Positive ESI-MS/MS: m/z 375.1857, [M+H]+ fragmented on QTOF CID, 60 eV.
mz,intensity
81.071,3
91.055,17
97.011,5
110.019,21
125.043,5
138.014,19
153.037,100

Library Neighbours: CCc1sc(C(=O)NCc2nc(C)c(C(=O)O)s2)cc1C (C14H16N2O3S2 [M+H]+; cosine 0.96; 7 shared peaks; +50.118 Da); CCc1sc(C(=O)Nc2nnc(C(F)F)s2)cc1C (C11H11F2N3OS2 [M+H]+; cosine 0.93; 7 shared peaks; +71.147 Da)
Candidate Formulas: C19H26N4O2S (+2.1 ppm), C17H28FN2O4P (+3.6 ppm), C11H31ClN8S2 (-4.6 ppm), C10H25F2N8O3P (+7.7 ppm); 78 CHNOPSFCl formulas within 10 ppm
Formula: C19H26N4O2S
Precursor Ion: C19H27N4O2S+
Smiles: C1CN(c2nccc(OCC)n2)CCCN1C(=O)c1cc(C)c(CC)s1
